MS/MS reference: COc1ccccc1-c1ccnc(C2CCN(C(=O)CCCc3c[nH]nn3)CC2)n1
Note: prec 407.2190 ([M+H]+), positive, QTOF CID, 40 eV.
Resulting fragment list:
#,Product m/z,Relative intensity
1,82.0660,8
2,97.0768,3
3,110.0610,8
4,138.0671,7
5,225.1031,4
6,227.1187,9
7,237.1036,6
8,238.1110,17
9,239.1172,9
10,241.1343,4
11,251.1182,3
12,253.1345,96
13,268.1453,34
14,270.1609,100
15,296.1402,8
16,324.1720,13
17,379.2136,3
